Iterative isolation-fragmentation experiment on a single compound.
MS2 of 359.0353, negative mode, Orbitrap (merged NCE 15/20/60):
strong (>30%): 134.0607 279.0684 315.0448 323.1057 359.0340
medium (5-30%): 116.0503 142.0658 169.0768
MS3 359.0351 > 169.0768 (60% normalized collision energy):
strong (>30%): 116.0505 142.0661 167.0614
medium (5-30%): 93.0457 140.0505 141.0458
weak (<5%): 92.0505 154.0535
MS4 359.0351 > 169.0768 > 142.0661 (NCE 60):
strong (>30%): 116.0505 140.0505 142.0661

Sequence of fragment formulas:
C18H13Cl2N2O2- -(C7H4Cl2O2)-> C11H9N2- -(CHN)-> C10H8N-
1. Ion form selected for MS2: [M-H]-
2. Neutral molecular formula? C18H14Cl2N2O2
3. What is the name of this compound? GNF-Pf-4188
4. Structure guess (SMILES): O=C(O)C1Cc2c([nH]c3ccccc23)C(c2ccc(Cl)cc2Cl)N1
